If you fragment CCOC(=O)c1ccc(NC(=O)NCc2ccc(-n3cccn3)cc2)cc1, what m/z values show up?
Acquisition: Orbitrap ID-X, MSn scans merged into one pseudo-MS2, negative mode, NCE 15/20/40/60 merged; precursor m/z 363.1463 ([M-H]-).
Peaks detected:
43.0187 <2> "C2H3O-", 91.0426 <100> "C6H5N-", 92.0504 <17> "C6H6N-", 135.0325 <65> "C7H5NO2-", 136.0404 <17> "C7H6NO2-", 164.0716 <88> "C9H10NO2-", 363.1469 <6> "C20H19N4O3-"
